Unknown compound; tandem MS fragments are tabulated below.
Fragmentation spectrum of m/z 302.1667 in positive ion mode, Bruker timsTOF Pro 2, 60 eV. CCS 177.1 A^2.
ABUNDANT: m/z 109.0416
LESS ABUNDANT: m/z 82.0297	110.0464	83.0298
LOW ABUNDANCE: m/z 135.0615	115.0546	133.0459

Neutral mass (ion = [M+H]+): 302.1667 - 1.0073 = 301.1594 Da.
10 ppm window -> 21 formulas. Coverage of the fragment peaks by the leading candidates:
C17H20FN3O +1.3 ppm, 100%
C14H21F2N3O2 -2.5 ppm, 98%
C14H24FN3OS -9.9 ppm, 97%
Coverage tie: C17H20FN3O and C14H21F2N3O2. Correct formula C17H20FN3O, mass error +1.3 ppm, RDBE 9.
Top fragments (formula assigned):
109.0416 C5H5N2O+, loss of C12H16FN
82.0297 C4H4NO+, loss of C13H17FN2
Here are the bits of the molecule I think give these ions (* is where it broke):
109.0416 *C(=O)c1cn[nH]c1C
These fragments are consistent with 4-[(4-fluorophenyl)methyl]-1-(5-methyl-1H-pyrazole-4-carbonyl)piperidine, C17H20FN3O (C1CC(Cc2ccc(F)cc2)CCN1C(=O)c1cn[nH]c1C).
